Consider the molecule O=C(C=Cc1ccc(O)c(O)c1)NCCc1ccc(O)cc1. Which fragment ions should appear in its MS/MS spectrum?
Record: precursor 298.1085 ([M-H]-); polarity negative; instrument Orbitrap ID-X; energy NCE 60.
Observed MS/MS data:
107.050[6]; 134.037[7]; 135.044[100]; 136.076[6]; 148.052[18]; 161.024[4]; 178.050[11]; 190.050[8]
